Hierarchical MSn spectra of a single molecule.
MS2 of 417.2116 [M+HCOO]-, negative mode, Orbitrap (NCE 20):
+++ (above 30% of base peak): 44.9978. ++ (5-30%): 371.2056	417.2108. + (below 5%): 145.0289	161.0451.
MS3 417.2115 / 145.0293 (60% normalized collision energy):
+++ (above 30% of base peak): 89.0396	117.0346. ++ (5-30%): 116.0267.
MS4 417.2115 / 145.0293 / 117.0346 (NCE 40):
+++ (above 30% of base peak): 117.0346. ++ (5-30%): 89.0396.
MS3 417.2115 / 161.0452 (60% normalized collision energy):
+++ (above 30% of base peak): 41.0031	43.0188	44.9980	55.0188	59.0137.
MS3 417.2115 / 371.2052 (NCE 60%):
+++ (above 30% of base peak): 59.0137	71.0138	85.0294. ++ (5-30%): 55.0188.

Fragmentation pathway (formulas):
C20H33O9-, minus C14H24O4 gives C6H9O5-
C20H33O9-, minus CH2O2 gives C19H31O7-
1. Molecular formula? C19H32O7
2. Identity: 3,5,5-Trimethyl-4-[3-(beta-D-glucopyranosyloxy)butyl]-2-cyclohexene-1-one
3. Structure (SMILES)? O(C(C)CCC1C(C)=CC(=O)CC1(C)C)C1OC(CO)C(O)C(O)C1O
4. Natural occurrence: Epimedium sagittatum, Epimedium grandiflorum
